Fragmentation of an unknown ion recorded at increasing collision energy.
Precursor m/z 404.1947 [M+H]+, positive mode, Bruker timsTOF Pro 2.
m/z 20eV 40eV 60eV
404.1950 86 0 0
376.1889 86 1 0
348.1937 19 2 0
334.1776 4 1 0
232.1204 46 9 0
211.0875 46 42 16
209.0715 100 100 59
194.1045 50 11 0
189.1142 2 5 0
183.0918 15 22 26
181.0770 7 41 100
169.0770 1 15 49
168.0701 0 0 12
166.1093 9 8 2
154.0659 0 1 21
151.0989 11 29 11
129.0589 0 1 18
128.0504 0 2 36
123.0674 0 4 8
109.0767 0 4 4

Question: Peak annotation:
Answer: 194.1045 C8H12N5O+; 151.0989 C7H11N4+; 129.0589 C9H7N+; 128.0504 C9H6N+
Question: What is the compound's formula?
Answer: C20H21N9O
Question: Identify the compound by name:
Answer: 5-{1-[5-methyl-1-(quinolin-8-yl)-1H-1,2,3-triazole-4-carbonyl]piperidin-4-yl}-4H-1,2,4-triazol-3-amine
Question: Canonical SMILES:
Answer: Cc1c(C(=O)N2CCC(c3nnc(N)[nH]3)CC2)nnn1-c1cccc2cccnc12
